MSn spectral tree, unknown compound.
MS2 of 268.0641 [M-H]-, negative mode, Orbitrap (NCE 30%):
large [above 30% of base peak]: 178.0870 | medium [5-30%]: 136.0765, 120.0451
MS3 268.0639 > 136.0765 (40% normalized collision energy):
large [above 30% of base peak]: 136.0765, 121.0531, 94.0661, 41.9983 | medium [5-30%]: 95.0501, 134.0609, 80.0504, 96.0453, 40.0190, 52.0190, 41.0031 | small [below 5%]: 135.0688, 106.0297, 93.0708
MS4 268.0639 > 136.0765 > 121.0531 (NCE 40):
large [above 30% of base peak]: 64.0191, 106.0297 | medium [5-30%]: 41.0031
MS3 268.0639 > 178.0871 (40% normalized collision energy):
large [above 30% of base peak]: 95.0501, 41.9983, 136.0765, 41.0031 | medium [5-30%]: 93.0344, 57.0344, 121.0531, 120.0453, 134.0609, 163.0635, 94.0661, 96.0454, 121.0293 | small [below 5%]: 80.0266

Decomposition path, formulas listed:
C12H14NO4S- -(C4H4O3S)-> C8H10NO- -(CH3)-> C7H7NO-
C12H14NO4S- -(C2H2O2S)-> C10H12NO2-
1. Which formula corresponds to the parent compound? C12H15NO4S
2. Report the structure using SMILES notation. Cc1cc(C(=O)NC2(C(=O)O)CCSC2)c(C)o1
